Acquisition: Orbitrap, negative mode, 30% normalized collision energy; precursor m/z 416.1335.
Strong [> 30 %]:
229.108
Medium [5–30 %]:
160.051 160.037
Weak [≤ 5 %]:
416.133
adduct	[M-H]-
candidate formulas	C22H24FNO4S (-0.6 ppm), C20H18F3N5O2 (-1.2 ppm), C25H23NO3S (+2.2 ppm), C16H28N5O2PS2 (-3.4 ppm); 80 CHNOPSFCl formulas within 5 ppm
formula	C20H18F3N5O2
smiles	O=C(Nc1ccc(C(F)(F)F)cc1)N1CCN(c2ccc(-c3ccco3)nn2)CC1
